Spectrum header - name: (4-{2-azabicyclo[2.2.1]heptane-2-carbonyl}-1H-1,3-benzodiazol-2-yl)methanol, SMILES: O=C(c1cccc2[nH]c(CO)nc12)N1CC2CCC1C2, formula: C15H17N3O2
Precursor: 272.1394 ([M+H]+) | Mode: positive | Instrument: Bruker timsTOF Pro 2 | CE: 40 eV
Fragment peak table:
102.034: 40
129.046: 100
157.040: 999
175.051: 558
CCS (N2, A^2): 161.6
